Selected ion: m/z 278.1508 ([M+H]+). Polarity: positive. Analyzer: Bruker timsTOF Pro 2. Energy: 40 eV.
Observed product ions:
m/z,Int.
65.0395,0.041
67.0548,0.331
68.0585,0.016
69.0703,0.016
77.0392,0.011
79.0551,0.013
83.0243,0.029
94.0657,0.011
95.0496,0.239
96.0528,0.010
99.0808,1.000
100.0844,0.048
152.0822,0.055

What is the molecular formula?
C14H19N3O3
Compound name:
5-(1-methoxycyclopentyl)-3-(2-propyl-1,3-oxazol-4-yl)-1,2,4-oxadiazole
What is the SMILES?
CCCc1nc(-c2noc(C3(OC)CCCC3)n2)co1
